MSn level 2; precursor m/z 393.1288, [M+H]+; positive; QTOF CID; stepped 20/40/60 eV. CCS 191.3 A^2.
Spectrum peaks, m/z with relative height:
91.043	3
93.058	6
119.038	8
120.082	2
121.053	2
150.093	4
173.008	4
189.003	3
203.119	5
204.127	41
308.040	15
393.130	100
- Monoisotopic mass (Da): 392.1206
- Write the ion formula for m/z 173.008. C7H6FO2S+
- Which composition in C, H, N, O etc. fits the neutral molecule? C19H21FN2O4S
- Groups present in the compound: amide, methoxy, aniline nitrogen, sulfonamide, benzene ring, piperidine, aryl fluoride
- 2D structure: COc1ccc(S(=O)(=O)Nc2cccc(C(=O)N3CCCCC3)c2)c(F)c1
- So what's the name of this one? 2-fluoro-4-methoxy-N-[3-(piperidine-1-carbonyl)phenyl]benzene-1-sulfonamide
